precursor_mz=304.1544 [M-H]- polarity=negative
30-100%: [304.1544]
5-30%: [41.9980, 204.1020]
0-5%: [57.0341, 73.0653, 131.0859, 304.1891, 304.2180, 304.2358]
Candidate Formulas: C11H24N5O3P (0.0 ppm), C12H24ClN5O2 (-0.6 ppm), C18H24FNS (+1.1 ppm), C17H23NO4 (-3.4 ppm); 9 CHNOPSFCl formulas within 5 ppm
Formula: C17H23NO4
Diagnostic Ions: 41.9980 = cyanate
Smiles: Cc1ccc(C2CN(C(=O)OC(C)(C)C)CC2C(=O)O)cc1
Instrument: Orbitrap ID-X
Collision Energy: NCE 20
